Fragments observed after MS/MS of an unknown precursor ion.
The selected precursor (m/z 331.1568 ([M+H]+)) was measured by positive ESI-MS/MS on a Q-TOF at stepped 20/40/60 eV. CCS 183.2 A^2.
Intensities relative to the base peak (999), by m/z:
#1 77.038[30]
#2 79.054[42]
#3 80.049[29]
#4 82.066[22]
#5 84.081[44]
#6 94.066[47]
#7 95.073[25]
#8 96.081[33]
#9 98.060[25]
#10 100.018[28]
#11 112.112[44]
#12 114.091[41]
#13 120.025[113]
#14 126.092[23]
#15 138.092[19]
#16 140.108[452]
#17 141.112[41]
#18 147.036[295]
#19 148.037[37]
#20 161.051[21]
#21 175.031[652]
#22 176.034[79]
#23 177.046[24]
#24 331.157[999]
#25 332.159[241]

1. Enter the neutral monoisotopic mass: 330.1492
2. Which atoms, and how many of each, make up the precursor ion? C17H20FN4O2+
3. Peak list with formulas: 175.031 C9H4FN2O+; 147.036 C8H4FN2+; 140.108 C8H14NO+; 114.091 C6H12NO+; 112.112 C7H14N+; 94.066 C6H8N+; 84.081 C5H10N+; 79.054 C6H7+
4. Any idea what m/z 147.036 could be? C8H4FN2+
5. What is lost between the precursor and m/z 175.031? C8H16N2O
6. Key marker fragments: 77.038 = phenyl
7. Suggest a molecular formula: C17H19FN4O2
8. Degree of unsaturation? 10
9. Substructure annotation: amide, tertiary amine, benzene ring, morpholine, aryl fluoride
10. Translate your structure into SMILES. O=C(NCC1CN(C2CC2)CCO1)c1cc2nccnc2cc1F
